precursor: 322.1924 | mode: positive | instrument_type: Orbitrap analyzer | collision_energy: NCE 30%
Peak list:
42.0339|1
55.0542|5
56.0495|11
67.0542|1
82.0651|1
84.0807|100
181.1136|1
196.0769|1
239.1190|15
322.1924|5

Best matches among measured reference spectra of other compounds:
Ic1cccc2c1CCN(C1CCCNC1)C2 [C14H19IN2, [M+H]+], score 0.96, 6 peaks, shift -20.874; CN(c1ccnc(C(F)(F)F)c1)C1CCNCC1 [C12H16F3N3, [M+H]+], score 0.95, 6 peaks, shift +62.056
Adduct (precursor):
[M+H]+
What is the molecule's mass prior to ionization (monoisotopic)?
321.1853
Molecular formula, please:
C17H24FN3O2
Label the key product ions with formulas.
239.1190 C12H16FN2O2+; 84.0807 C5H10N+; 56.0495 C3H6N+; 55.0542 C4H7+
From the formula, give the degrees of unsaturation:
7
What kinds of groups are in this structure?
amide; secondary amine; aniline nitrogen; benzene ring; piperidine; piperazine; aryl fluoride
Any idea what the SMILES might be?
C1CN(C(=O)COC2CCNCC2)CCN1c1ccc(F)cc1
